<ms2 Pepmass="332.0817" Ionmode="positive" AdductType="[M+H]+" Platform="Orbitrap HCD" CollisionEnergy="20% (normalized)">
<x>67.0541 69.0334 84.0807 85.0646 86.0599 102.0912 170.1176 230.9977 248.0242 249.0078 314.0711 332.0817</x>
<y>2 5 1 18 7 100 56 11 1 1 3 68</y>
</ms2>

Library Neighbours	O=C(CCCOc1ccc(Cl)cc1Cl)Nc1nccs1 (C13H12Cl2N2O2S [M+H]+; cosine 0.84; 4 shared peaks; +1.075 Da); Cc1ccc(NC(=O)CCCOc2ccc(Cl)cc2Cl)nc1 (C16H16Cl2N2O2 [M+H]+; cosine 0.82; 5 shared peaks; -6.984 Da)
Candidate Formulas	C9H16F2N3O6P (-0.2 ppm), C15H19Cl2NO3 (+0.7 ppm), C8H12F3N5O6 (+1.4 ppm), C15H6FN9 (+4.2 ppm), C12H15F5NO2P (-4.9 ppm); 38 CHNOPSFCl formulas within 5 ppm
Formula	C15H19Cl2NO3
Precursor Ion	C15H20Cl2NO3+
Rdbe	6
Smiles	c1cc(Cl)cc(Cl)c1OCCCC(=O)NCC1CCCO1
Name	4-(2,4-dichlorophenoxy)-N-(oxolan-2-ylmethyl)butanamide
